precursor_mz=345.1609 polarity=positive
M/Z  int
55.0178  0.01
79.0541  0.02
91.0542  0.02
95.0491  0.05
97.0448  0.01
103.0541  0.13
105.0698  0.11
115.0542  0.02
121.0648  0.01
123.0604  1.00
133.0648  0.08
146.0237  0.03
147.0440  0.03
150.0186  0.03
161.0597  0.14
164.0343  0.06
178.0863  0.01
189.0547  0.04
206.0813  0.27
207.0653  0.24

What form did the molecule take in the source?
[M+H]+
Provide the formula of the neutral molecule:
C19H21FN2O3
Molecular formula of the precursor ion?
C19H22FN2O3+
Major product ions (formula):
206.0813 C11H12NO3+; 161.0597 C10H9O2+; 123.0604 C8H8F+; 105.0698 C8H9+; 103.0541 C8H7+
Compound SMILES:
Cc1ccc(CNC(=O)c2coc3c2C(=O)NCC(C)(C)C3)cc1F
Name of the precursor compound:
N-[(3-fluoro-4-methylphenyl)methyl]-7,7-dimethyl-4-oxo-4H,5H,6H,7H,8H-furo[3,2-c]azepine-3-carboxamide
MS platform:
Orbitrap ID-X
Energy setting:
NCE 60%
